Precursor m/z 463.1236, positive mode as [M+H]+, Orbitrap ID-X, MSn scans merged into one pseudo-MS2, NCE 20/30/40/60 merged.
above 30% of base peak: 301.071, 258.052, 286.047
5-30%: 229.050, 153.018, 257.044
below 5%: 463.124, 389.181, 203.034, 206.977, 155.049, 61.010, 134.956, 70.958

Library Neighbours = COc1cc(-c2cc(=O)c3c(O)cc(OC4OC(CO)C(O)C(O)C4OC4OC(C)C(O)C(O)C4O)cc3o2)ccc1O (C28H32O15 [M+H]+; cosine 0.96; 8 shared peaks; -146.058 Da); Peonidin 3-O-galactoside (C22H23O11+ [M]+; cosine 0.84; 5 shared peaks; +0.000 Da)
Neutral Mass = 462.1162
Formula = C22H22O11
Class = Phenylpropanoids and polyketides / Flavonoids
Smiles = COc1ccc(-c2cc(=O)c3c(O)cc(OC4OC(CO)C(O)C(O)C4O)cc3o2)cc1O
